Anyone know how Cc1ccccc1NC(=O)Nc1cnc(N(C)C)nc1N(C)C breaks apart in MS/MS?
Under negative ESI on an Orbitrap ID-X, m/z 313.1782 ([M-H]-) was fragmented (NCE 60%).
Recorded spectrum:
165.101;2.3 <C7H11N5->,137.083;5.6 <C6H9N4->,122.059;11.1,106.066;100.0 <C7H8N->
